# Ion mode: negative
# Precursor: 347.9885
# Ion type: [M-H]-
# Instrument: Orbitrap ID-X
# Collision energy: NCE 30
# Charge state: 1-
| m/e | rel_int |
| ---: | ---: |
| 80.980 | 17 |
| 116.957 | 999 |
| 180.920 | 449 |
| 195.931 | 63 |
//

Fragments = 195.931 C4H3ClNO2S2-, 180.920 C4H2ClO2S2-, 116.957 C4H2ClS-
Formula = C11H12ClN3O4S2
Rdbe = 7
Smiles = Cc1c(C(NS(=O)(=O)c2ccc(Cl)s2)C(=O)O)cnn1C
